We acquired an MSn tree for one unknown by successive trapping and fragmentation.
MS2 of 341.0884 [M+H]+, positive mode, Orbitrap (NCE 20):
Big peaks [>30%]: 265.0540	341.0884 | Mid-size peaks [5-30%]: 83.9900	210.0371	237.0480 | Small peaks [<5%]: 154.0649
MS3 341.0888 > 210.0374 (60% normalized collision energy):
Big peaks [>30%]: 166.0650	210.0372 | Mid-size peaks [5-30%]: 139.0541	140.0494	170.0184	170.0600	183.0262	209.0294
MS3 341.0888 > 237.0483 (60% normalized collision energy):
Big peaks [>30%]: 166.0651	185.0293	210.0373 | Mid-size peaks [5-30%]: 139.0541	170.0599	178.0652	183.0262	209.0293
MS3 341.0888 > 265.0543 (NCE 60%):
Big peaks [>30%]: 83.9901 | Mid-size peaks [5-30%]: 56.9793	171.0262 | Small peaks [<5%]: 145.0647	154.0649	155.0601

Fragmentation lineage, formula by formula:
C17H17N4S2+ -(C3H8S)-> C14H9N4S+
{"formula": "C17H16N4S2", "smiles": "CCCSCc1nnc2sc(-c3cccc4ccccc34)nn12"}
